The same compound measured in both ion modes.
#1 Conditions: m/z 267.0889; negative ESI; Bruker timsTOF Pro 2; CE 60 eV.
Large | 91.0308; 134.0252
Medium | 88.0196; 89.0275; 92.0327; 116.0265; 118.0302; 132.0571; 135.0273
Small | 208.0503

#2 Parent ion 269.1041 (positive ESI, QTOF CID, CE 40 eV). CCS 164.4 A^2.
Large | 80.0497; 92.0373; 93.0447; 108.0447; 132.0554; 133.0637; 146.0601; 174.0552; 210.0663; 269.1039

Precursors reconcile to 268.0962 from 267.0889 as [M-H]-, 268.0968 from 269.1041 as [M+H]+.
FORMULA	C14H12N4O2
FRAGMENTS	from the [M-H]- precursor, 134.0252 C7H4NO2-, 132.0571 C7H6N3-, 116.0265 C6H2N3-, 89.0275 C6H3N-, 88.0196 C6H2N-
SMILES	Cc1nnc2ccc(C(=O)Nc3ccccc3O)cn12
